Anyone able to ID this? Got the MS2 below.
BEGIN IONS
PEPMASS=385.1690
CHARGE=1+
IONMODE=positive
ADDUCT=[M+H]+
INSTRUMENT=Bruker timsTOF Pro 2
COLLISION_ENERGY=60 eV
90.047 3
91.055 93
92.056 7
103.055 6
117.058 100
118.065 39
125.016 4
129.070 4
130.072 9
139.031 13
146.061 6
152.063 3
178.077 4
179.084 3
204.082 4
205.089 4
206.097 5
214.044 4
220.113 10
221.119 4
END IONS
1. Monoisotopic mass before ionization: 384.1605
2. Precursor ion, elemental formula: C22H26ClN2O2+
3. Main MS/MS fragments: 118.065 C8H8N+; 117.058 C8H7N+; 91.055 C7H7+
4. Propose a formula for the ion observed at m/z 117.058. C8H7N+
5. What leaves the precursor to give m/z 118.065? C14H18ClNO2
6. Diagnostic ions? 125.016 = chlorobenzyl, 91.055 = benzyl/tropylium
7. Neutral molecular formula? C22H25ClN2O2
8. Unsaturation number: 11
9. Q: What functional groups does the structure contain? amide; alcohol; aniline nitrogen; benzene ring; piperidine; aryl chloride
10. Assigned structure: O=C(c1cccc(NC2CC(c3ccccc3Cl)C2)c1)N1CCCC(O)C1
